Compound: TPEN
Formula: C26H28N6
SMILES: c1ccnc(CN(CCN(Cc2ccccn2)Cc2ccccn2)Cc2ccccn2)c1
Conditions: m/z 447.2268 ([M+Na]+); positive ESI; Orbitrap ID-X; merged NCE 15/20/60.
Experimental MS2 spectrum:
(129.0424 0.07) "C6H6N2Na+";
(142.0502 0.03) "C7H7N2Na+";
(143.0580 1.00) "C7H8N2Na+";
(157.0738 0.05) "C8H10N2Na+";
(170.0691 0.02);
(220.0854 0.02) "C12H11N3Na+";
(263.1275 0.10) "C14H16N4Na+";
(354.1701 0.03) "C20H21N5Na+";
(447.2268 0.42) "C26H28N6Na+"
